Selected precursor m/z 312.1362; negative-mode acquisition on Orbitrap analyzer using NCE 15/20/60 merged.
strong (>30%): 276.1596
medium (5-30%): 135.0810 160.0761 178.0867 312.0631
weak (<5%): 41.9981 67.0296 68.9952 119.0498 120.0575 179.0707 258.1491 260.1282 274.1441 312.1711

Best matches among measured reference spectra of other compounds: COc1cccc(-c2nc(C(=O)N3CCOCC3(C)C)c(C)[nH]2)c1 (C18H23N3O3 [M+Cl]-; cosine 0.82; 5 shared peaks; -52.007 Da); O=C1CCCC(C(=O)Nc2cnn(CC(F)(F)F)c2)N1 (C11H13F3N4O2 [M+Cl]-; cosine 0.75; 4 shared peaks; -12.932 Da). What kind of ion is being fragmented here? [M+Cl]-. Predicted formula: C16H23NO3. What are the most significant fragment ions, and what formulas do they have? 276.1596 C16H22NO3-; 178.0867 C10H12NO2-; 160.0761 C10H10NO-; 135.0810 C9H11O-. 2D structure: CC(C)c1ccc(C(=O)NC2CCCCC2O)c(O)c1.
